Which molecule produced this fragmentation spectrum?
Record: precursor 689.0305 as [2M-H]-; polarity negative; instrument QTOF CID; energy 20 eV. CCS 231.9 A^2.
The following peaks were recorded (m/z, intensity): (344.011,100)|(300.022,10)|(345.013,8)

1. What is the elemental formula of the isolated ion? C24H23Cl2N6O10S2-
2. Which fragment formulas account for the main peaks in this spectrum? 344.011 C12H11ClN3O5S-; 300.022 C11H11ClN3O3S-
3. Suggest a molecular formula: C12H12ClN3O5S
4. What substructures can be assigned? carboxylic acid; alcohol; sulfonamide; benzene ring; pyrazole; aryl chloride
5. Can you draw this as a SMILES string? c1(C(=O)O)ccc(S(=O)(=O)Nc2cnn(CCO)c2)cc1Cl
